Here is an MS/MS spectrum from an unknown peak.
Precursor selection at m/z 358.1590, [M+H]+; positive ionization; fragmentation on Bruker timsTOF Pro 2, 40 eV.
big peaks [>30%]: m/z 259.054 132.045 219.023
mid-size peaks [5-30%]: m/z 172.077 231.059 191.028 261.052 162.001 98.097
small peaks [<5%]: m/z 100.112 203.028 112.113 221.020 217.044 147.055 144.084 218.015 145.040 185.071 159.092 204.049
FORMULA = C19H23N3O2S
SMILES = C=CCn1c(SCC(=O)N2CCCC(C)C2)nc2ccccc2c1=O
